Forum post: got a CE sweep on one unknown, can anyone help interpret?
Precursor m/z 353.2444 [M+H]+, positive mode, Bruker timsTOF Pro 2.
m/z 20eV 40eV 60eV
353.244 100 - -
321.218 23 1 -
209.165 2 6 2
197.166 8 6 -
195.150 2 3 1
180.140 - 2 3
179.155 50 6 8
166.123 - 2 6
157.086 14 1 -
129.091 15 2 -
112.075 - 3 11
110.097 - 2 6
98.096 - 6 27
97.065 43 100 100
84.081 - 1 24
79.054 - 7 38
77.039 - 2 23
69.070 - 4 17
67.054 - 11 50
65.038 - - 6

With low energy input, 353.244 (C19H33N2O4+) is the prominent product ion; with high energy input, 97.065 (C6H9O+) is.
Major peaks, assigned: 321.218 C18H29N2O3+, 179.155 C11H19N2+, 157.086 C8H13O3+, 129.091 C7H13O2+, 112.075 C6H10NO+, 98.096 C6H12N+, 97.065 C6H9O+, 84.081 C5H10N+
Which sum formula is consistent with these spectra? C19H32N2O4
Which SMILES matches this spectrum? COCC1(C(=O)N2CCC(CN3CCCCC3=O)CC2)CCOCC1
